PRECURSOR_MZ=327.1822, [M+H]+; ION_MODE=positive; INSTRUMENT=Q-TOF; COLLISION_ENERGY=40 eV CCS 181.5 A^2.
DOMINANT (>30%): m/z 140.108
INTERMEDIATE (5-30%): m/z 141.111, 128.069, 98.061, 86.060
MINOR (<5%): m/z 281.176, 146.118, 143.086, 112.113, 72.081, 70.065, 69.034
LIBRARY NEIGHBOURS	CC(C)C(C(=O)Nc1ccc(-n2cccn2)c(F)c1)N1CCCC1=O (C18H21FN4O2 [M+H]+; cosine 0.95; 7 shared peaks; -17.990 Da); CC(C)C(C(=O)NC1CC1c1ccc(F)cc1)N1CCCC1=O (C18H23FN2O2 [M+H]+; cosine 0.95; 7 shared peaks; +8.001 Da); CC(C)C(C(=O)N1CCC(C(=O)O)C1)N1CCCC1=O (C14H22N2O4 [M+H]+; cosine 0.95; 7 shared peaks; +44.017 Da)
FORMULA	C18H22N4O2
SMILES	CC(C)C(C(=O)Nc1ccn(-c2ccccc2)n1)N1CCCC1=O
